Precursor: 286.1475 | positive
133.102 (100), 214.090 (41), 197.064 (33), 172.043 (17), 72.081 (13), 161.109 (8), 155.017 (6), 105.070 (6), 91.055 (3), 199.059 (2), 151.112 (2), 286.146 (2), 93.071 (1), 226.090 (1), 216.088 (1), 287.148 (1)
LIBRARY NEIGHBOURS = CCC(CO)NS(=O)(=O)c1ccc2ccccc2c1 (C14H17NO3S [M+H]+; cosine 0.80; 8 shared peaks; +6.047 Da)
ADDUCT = [M+H]+
CANDIDATE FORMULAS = C14H23NO3S (+1.3 ppm), C10H22F2N3O2P (-5.4 ppm), C14H20FNO4 (+9.1 ppm); 20 CHNOPSFCl formulas within 10 ppm
FORMULA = C14H23NO3S
FRAGMENTS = 214.090 C10H16NO2S+; 197.064 C10H13O2S+; 172.043 C7H10NO2S+; 133.102 C10H13+; 72.081 C4H10N+
SMILES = CCC(CO)NS(=O)(=O)c1cc(C(C)C)ccc1C
INSTRUMENT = Bruker timsTOF Pro 2
COLLISION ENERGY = 20 eV
CCS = 165.7
